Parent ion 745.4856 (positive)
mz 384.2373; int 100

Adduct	[2M+Na]+
Neutral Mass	361.2478
Formula	C19H31N5O2
Fragments	384.2373 C19H31N5NaO2+
Instrument	Bruker timsTOF Pro 2
Collision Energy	60 eV
Ccs	290.5
